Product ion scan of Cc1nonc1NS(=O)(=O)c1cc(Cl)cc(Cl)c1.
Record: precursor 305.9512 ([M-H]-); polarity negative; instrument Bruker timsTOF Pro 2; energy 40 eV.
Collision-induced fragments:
144.962 : 1.00
148.991 : 0.02
184.967 : 0.03
208.924 : 0.42
248.930 : 0.10
Collision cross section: 169.2
